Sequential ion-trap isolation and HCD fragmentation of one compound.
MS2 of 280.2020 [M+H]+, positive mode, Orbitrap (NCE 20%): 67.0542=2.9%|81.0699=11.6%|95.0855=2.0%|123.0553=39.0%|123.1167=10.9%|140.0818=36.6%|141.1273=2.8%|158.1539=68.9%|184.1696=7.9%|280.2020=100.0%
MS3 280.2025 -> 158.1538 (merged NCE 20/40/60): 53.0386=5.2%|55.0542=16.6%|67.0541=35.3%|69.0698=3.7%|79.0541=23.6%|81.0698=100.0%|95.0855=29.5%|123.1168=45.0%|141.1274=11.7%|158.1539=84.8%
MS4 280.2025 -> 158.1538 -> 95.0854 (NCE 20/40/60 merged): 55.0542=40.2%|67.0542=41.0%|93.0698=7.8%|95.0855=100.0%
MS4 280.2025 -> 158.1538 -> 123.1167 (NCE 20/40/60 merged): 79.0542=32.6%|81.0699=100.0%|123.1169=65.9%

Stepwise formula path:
C15H26N3O2+ -(C6H6N2O)-> C9H20NO+ -(C2H9NO)-> C7H11+
C15H26N3O2+ -(C6H6N2O)-> C9H20NO+ -(H5NO)-> C9H15+
- Which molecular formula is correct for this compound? C15H25N3O2
- Structure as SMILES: CC(NC(CCO)C1CCCCC1)c1ccc(=O)[nH]n1
